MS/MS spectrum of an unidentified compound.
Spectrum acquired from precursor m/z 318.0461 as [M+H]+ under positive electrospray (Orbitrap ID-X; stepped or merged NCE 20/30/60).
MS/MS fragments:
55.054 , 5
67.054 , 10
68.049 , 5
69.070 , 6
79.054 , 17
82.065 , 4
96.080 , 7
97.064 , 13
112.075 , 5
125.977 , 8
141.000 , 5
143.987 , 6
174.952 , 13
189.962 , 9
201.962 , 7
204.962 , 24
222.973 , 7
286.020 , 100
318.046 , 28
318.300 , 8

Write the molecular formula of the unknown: C12H15NO5S2. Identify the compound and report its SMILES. COC(=O)c1sccc1S(=O)(=O)N1C2CCC1COC2.
